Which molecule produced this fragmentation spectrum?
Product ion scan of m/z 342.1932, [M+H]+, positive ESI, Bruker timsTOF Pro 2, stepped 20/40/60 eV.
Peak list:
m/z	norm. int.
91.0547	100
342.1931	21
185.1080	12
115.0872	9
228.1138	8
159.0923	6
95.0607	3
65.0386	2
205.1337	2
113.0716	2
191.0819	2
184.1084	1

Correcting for [M+H]+, the parent compound comes out at 342.1932 - 1.0073 = 341.1859 Da.
Mass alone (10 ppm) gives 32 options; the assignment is C18H23N5O2, error +2.2 ppm, RDBE 10.
Diagnostic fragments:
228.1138 C13H14N3O+, loss of C5H10N2O
185.1080 C12H13N2+, loss of C6H11N3O2
159.0923 C10H11N2+, loss of C8H13N3O2
115.0872 C5H11N2O+, loss of C13H13N3O
95.0607 C5H7N2+, loss of C13H17N3O2
91.0547 C7H7+, loss of C11H17N5O2; benzyl/tropylium
Bond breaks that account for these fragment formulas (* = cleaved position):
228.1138 *C(=O)NC(C)c1cnn(Cc2ccccc2)c1
185.1080 *C(C)c1cnn(Cc2ccccc2)c1
159.0923 *c1cnn(Cc2ccccc2)c1
115.0872 *N1CC(=O)N(CC)C1
Final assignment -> N-[1-(1-benzyl-1H-pyrazol-4-yl)ethyl]-3-ethyl-4-oxoimidazolidine-1-carboxamide, C18H23N5O2, CCN1CN(C(=O)NC(C)c2cnn(Cc3ccccc3)c2)CC1=O
